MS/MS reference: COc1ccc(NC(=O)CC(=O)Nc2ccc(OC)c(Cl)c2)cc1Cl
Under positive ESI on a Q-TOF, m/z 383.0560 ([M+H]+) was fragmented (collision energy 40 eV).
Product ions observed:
105.0345 0.05 (C7H5O+) / 110.9997 0.04 (C6H4Cl+) / 114.0124 0.05 / 123.0689 0.07 / 126.0015 0.04 / 142.0079 0.06 / 149.0468 0.06 / 155.0263 0.24 /
156.0211 1.00 (C7H7ClNO+) / 158.0369 0.33 (C7H9ClNO+) / 164.9969 0.04 / 180.0227 0.27 (C9H7ClNO+) / 182.0379 0.41 (C9H9ClNO+) / 184.0172 0.20 / 191.0594 0.08 / 208.0168 0.13 (C10H7ClNO2+) /
211.0048 0.14 / 226.0257 0.34 (C10H9ClNO3+) / 313.0511 0.04 / 329.0680 0.05 (C17H14ClN2O3+)
CCS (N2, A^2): 198.3
